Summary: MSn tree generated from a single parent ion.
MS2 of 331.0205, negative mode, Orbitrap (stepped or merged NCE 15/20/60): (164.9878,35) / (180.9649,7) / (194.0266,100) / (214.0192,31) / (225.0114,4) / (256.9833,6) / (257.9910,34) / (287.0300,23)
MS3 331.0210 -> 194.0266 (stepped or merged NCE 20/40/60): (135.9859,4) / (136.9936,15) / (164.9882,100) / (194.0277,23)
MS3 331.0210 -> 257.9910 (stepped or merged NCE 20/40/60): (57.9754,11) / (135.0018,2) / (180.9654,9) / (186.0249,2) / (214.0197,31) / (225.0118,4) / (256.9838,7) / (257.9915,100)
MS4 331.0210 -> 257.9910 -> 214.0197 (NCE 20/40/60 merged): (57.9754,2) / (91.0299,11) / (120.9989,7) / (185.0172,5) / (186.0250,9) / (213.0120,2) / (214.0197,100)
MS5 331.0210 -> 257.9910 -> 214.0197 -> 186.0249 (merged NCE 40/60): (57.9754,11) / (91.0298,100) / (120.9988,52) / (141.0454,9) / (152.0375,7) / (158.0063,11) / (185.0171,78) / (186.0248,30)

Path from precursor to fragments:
C15H11N2O3S2- -(C3H5O2)-> C12H6N2OS2- -(CS)-> C11H6N2OS- -(CO)-> C10H6N2S-
Which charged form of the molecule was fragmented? [M-H]-. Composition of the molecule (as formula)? C15H12N2O3S2. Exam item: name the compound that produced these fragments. 2-[(6-ethoxy-1,3-benzothiazol-2-yl)sulfanyl]nicotinic acid. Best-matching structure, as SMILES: CCOc1ccc2nc(Sc3ncccc3C(=O)O)sc2c1.
